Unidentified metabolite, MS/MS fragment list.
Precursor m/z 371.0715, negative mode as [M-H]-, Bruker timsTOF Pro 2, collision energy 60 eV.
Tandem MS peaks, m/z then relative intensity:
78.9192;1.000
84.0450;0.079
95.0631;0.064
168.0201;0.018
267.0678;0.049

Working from [M-H]-: M = 371.0715 + 1.0073 = 372.0788 Da.
Allowing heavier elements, C14H21BrN4O3 fits at -2.5 ppm (RDBE 6).
Product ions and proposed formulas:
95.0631 C5H7N2-, loss of C9H13BrN2O3
84.0450 C4H6NO-, loss of C10H14BrN3O2
78.9192 Br-, loss of C14H20N4O3; bromide
ID: CN(C)c1ncc(Br)cc1C(=O)NCC1(CO)COCCN1  FORMULA: C14H21BrN4O3
